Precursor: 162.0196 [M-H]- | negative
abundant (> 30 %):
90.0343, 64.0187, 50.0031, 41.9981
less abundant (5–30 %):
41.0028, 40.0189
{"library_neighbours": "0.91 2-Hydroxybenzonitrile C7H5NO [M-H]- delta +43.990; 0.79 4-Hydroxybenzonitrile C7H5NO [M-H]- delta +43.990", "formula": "C8H5NO3", "fragments": "90.0343 C6H4N-", "instrument": "Orbitrap ID-X", "collision_energy": "NCE 60"}
